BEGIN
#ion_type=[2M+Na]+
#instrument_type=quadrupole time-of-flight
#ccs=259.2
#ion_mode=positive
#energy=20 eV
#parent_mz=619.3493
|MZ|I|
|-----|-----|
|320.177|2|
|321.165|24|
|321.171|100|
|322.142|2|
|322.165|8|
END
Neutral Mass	298.1794
Formula	C17H22N4O
